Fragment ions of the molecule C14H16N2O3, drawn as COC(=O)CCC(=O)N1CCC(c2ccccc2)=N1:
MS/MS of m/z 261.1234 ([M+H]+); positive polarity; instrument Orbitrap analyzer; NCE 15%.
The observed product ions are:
+++, 30-100% at m/z 229.0971.
++, 5-30% at m/z 115.0387; 130.0649; 147.0914; 261.1235.
